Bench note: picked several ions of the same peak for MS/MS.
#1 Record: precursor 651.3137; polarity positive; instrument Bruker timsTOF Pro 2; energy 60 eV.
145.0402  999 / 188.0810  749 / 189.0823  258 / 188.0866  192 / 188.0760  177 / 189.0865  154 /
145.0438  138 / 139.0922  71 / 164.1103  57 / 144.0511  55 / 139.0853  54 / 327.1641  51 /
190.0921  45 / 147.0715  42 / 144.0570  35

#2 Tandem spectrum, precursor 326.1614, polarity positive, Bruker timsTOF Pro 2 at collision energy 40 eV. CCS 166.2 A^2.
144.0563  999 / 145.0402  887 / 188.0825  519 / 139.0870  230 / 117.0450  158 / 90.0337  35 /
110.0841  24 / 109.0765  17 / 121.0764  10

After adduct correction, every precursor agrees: 325.1532 from 651.3137 as [2M+H]+, 325.1541 from 326.1614 as [M+H]+.
{"formula": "C17H19N5O2", "fragments": "from the [M+H]+ precursor, 188.0825 C10H10N3O+; 145.0402 C8H5N2O+; 144.0563 C8H6N3+; 139.0870 C7H11N2O+; 117.0450 C7H5N2+", "smiles": "Cc1n[nH]c(C)c1C1COCCN1C(=O)c1cccc2cn[nH]c12"}
